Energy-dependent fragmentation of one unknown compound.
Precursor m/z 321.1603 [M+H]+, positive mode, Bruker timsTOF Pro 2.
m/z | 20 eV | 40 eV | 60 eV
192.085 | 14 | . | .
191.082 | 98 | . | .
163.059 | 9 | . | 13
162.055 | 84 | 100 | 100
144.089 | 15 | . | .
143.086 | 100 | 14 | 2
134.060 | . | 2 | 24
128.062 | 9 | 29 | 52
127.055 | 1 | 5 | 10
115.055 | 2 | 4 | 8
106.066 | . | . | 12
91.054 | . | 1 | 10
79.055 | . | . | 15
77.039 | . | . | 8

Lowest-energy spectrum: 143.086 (C11H11+) on top. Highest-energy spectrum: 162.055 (C9H8NO2+) on top.
{"fragments": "191.082 C10H11N2O2+; 162.055 C9H8NO2+; 143.086 C11H11+; 134.060 C8H8NO+; 128.062 C10H8+; 127.055 C10H7+; 106.066 C7H8N+; 79.055 C6H7+", "formula": "C20H20N2O2", "smiles": "O=C(c1cc2c([nH]c1=O)CCC2)N1CC=C(c2ccccc2)CC1", "name": "3-(4-phenyl-1,2,3,6-tetrahydropyridine-1-carbonyl)-1H,2H,5H,6H,7H-cyclopenta[b]pyridin-2-one"}
